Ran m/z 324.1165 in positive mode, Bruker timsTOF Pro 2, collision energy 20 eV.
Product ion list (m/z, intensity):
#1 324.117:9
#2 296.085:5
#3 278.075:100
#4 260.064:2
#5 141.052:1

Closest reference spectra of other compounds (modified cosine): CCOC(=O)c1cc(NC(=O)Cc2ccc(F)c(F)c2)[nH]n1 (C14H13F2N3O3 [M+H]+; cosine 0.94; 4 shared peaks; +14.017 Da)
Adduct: [M+H]+
Possible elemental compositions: C15H15F2N3O3 (+3.3 ppm), C15H15F6N (-5.1 ppm), C14H23ClFNO2S (-9.2 ppm); 53 CHNOPSFCl formulas within 10 ppm
Neutral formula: C15H15F2N3O3
Looking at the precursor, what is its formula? C15H16F2N3O3+
For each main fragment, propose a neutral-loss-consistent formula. 296.085 C13H12F2N3O3+; 278.075 C13H10F2N3O2+
What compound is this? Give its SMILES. CCOC(=O)c1cc(NC(=O)C(C)c2c(F)cccc2F)[nH]n1
